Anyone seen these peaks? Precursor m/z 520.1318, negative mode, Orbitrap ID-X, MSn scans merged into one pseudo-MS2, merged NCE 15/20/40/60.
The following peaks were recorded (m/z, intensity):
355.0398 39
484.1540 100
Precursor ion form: [M+Cl]-. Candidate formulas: C24H25ClFN5O3 (-1.2 ppm), C21H31ClF3NO4S (+2.0 ppm), C19H34Cl2F4NO2P (-3.4 ppm), C18H29F2N3O8S (-4.0 ppm); 154 CHNOPSFCl formulas within 5 ppm. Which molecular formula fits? C24H25ClFN5O3. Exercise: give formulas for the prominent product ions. 484.1540 C24H24ClFN5O3-; 355.0398 C17H9ClFN4O2-. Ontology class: Diazanaphthalenes / Benzodiazines. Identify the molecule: Canertinib. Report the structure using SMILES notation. C=CC(=O)Nc1cc2c(Nc3ccc(F)c(Cl)c3)ncnc2cc1OCCCN1CCOCC1.
